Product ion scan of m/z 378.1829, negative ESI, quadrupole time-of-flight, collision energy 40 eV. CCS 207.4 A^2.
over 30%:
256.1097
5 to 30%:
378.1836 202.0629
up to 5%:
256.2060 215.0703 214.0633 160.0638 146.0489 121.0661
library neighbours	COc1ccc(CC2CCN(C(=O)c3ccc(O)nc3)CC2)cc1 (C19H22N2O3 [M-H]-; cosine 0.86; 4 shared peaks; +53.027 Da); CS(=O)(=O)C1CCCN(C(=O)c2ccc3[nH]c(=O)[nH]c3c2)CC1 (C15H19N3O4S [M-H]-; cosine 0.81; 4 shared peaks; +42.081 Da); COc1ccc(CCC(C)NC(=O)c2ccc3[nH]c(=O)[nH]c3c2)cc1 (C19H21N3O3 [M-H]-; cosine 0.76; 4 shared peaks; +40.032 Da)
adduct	[M-H]-
candidate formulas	C16H31Cl2N5O (-1.0 ppm), C22H25N3O3 (+1.5 ppm), C18H31ClFNO4 (-6.3 ppm), C11H25N9O6 (-6.9 ppm), C16H30ClN3O5 (+7.3 ppm); 59 CHNOPSFCl formulas within 10 ppm
formula	C22H25N3O3
fragments	256.1097 C14H14N3O2-, 202.0629 C10H8N3O2-, 146.0489 C8H6N2O-
smiles	Cc1cccc(C)c1OC1CCN(C(=O)c2ccc3c(c2)[nH]c(=O)n3C)CC1
